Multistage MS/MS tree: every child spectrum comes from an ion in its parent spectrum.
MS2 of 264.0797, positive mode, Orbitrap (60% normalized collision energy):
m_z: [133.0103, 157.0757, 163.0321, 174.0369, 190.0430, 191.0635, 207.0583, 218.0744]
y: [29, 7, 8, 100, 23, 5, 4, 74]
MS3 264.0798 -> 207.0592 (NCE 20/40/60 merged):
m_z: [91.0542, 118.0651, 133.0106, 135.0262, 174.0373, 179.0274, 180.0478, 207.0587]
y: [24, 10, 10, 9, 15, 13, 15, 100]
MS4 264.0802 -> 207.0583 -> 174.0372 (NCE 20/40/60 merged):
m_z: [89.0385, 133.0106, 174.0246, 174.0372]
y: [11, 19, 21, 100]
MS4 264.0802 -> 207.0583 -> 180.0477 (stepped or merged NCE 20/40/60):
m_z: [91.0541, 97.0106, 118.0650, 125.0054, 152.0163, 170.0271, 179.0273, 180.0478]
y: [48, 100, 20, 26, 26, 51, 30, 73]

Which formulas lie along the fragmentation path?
C12H14N3O2S+ -(C2H3NO)-> C10H11N2OS+ -(H3NO)-> C10H8NS+
C12H14N3O2S+ -(C2H3NO)-> C10H11N2OS+ -(CHN)-> C9H10NOS+
ADDUCT	[M+H]+
FORMULA	C12H13N3O2S
SMILES	O=C(O)CNc1ncnc2sc3c(c12)CCCC3
